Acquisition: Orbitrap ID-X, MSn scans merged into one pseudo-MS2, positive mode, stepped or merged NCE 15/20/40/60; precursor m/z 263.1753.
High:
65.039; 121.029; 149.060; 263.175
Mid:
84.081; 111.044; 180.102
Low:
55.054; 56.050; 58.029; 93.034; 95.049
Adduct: [M+H]+
Neutral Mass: 262.1681
Candidate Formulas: C15H22N2O2 (-0.4 ppm), C10H23ClN6 (+2.9 ppm), C12H23FN2O3 (-4.8 ppm); 4 CHNOPSFCl formulas within 5 ppm
Formula: C15H22N2O2
Diagnostic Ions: 84.081 = tetrahydropyridinium (piperidine type)
Groups: amide, secondary amine, benzene ring, piperidine
Smiles: CCOc1ccc(C(=O)N(C)C2CCNCC2)cc1
